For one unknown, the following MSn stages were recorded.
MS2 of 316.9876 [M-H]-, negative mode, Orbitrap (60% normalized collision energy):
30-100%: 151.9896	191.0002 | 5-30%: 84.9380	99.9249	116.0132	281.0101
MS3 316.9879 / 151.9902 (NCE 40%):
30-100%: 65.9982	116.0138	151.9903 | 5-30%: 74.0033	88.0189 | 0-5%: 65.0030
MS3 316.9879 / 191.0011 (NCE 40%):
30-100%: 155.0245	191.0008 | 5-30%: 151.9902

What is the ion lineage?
C15H7Cl2N2O2-, minus C8H4ClNO gives C7H3ClNO-
Provide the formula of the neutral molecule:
C15H8Cl2N2O2
Structure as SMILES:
Clc1ccc2oc(Cc3nc4cc(Cl)ccc4o3)nc2c1
